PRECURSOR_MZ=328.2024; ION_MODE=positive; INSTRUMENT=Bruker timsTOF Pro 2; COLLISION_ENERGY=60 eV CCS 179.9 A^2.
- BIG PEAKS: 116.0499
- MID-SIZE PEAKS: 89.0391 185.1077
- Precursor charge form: [M+H]+
- Monoisotopic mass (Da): 327.1947
- For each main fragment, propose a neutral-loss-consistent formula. 185.1077 C12H13N2+, 116.0499 C8H6N+, 89.0391 C7H5+
- Assignment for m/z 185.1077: C12H13N2+
- Formula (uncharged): C19H25N3O2
- Index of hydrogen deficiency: 9
- Deduced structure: N1(Cc2ccccc2C#N)CCCC1C(=O)NCC1CCOCC1
- Identify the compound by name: 1-[(2-cyanophenyl)methyl]-N-[(oxan-4-yl)methyl]pyrrolidine-2-carboxamide
